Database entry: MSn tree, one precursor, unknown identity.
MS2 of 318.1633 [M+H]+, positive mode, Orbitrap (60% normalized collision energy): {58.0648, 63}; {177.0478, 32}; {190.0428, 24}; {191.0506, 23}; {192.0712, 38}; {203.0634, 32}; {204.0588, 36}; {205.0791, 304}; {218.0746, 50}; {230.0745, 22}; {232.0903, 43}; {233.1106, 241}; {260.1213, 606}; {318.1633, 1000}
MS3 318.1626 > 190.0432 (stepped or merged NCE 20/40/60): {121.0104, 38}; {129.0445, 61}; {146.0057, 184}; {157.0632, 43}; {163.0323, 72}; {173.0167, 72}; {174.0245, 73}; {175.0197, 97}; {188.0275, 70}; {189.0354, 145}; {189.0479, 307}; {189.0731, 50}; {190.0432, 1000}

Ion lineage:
C17H24N3OS+ -(C8H16O)-> C9H8N3S+
Q: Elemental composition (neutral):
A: C17H23N3OS
Q: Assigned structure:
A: CC1CN(c2ncnc3sc4c(c23)CCCCC4)CC(C)O1
